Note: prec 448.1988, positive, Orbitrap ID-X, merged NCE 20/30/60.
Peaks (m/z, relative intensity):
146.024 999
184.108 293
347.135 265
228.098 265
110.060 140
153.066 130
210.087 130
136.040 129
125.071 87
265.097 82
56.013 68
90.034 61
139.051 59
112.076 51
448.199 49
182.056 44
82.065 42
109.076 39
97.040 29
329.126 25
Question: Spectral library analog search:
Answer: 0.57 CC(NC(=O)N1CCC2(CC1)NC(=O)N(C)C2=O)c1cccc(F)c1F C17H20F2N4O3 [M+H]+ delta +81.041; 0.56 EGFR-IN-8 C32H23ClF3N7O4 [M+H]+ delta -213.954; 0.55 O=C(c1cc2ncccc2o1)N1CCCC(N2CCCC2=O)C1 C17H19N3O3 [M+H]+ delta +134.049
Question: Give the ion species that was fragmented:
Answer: [M+H]+
Question: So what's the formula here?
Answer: C24H25N5O4
Question: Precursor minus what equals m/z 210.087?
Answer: C15H14N2O
Question: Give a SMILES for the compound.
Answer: CN1C(=O)NC2(CCN(C(=O)Nc3cccc(C(=O)N4CCc5ccccc54)c3)CC2)C1=O
